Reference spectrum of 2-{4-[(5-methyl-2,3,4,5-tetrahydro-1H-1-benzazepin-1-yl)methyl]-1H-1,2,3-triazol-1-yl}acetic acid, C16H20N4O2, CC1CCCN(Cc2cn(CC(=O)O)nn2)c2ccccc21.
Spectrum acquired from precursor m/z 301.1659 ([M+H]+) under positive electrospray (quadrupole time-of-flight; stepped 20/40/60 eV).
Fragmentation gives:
301.1660 63 C16H21N4O2+
273.1601 29
198.1283 84
174.1282 100 C12H16N+
162.1277 15 C11H16N+
161.1200 19 C11H15N+
159.1013 10
158.0962 11 C11H12N+
156.0812 13 C11H10N+
146.0969 45 C10H12N+
144.0812 22 C10H10N+
132.0810 22 C9H10N+
131.0730 12 C9H9N+
130.0662 13 C9H8N+
118.0656 15 C8H8N+
